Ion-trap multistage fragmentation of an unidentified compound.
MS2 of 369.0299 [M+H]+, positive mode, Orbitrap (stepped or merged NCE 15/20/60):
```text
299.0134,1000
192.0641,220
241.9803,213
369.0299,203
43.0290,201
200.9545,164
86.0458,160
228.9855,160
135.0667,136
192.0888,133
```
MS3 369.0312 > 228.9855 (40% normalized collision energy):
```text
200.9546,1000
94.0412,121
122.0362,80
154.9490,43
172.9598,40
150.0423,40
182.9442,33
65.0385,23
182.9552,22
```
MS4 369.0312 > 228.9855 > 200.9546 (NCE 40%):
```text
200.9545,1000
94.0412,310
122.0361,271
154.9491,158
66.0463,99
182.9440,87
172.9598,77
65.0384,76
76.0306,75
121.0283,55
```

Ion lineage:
C12H14BrN6O3+ -(C3H4N6O)-> C9H10BrO2+ -(C2H4)-> C7H6BrO2+
1. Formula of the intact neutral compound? C12H13BrN6O3
2. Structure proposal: CCOc1cc(C=Nn2nnnc2N)c(Br)cc1OC(C)=O
3. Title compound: 4-{[(5-amino-1H-tetraazol-1-yl)imino]methyl}-5-bromo-2-ethoxyphenyl acetate
